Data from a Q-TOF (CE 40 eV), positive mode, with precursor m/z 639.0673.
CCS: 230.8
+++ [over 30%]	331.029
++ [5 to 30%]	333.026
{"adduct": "[2M+Na]+", "neutral_mass": "308.0386", "formula": "C14H13ClN2O2S"}
